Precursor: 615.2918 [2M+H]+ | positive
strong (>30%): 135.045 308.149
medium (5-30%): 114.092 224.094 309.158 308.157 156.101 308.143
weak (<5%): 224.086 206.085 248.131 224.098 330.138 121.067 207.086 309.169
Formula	C16H21NO5
Fragments	308.149 C16H22NO5+, 224.094 C11H14NO4+, 156.101 C8H14NO2+, 135.045 C8H7O2+, 114.092 C6H12NO+
Smiles	COc1cccc(C(=O)N(CCC(=O)O)C2CCOCC2)c1
Instrument	Bruker timsTOF Pro 2
Collision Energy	40 eV
Ccs	240.1
